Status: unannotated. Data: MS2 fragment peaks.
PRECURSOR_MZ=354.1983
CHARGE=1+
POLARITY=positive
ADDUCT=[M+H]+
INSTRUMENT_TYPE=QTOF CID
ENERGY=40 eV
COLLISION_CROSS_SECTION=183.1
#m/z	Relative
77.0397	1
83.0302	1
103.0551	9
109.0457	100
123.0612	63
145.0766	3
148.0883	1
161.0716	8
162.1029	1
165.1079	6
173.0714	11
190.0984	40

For [M+H]+ the neutral molecule weighs 354.1983 - 1.0073 = 353.1910.
10 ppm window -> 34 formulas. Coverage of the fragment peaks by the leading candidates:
C18H25F2N3O2 -1.3 ppm, 100%
C21H24FN3O +1.9 ppm, 100%
C18H28FN3OS -7.6 ppm, 100%
Equally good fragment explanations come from C21H24FN3O and C18H25F2N3O2. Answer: C21H24FN3O, with +1.9 ppm error and RDBE 11.
Major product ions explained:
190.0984 C10H12N3O+, loss of C11H13F
173.0714 C10H9N2O+, loss of C11H16FN
165.1079 C11H14F+, loss of C10H11N3O
161.0716 C9H9N2O+, loss of C12H16FN
145.0766 C9H9N2+, loss of C12H16FNO
123.0612 C8H8F+, loss of C13H17N3O
109.0457 C7H6F+, loss of C14H19N3O; fluorobenzyl
Matched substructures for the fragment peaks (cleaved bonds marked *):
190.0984 *NCc1cc(=O)n2cccc(C)c2n1
173.0714 *Cc1cc(=O)n2cccc(C)c2n1
165.1079 *C(c1ccc(F)cc1)C(C)(C)C
161.0716 *c1cc(=O)n2cccc(C)c2n1
The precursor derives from 2-({[1-(4-fluorophenyl)-2,2-dimethylpropyl]amino}methyl)-9-methyl-4H-pyrido[1,2-a]pyrimidin-4-one (C21H24FN3O), SMILES Cc1cccn2c(=O)cc(CNC(c3ccc(F)cc3)C(C)(C)C)nc12.
